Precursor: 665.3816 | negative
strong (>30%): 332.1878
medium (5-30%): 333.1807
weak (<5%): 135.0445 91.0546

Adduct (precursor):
[2M-H]-
Q: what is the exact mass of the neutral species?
333.1940
What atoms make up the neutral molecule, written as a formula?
C19H27NO4
Key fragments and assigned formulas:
332.1878 C19H26NO4-, 91.0546 C7H7-
Resolved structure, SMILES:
CC(C)(C)C1OCCCC1CNC(=O)Cc1cccc(C(=O)O)c1
Instrument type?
Bruker timsTOF Pro 2
Energy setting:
stepped 20/40/60 eV
Collision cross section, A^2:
260.6
